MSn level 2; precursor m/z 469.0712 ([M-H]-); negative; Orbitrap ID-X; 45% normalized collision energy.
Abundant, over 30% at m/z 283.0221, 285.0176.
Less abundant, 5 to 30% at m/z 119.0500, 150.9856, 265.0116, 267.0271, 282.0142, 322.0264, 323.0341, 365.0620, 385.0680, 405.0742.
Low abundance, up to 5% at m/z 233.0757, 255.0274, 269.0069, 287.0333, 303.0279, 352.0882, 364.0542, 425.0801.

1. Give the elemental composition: C25H17F3O4S
2. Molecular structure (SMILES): C(C)(F)(F)c1cc(F)ccc1-c1sc2cc(O)ccc2c1Oc1ccc(C=CC(=O)O)cc1
